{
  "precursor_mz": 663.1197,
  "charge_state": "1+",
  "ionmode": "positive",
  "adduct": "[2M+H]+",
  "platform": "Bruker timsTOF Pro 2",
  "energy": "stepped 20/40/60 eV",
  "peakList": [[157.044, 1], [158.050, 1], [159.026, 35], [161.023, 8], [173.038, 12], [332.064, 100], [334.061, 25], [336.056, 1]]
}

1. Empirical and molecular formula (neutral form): C13H15ClFN3O2S
2. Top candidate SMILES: CC(C)n1cnc(S(=O)(=O)N(C)c2ccc(F)c(Cl)c2)c1
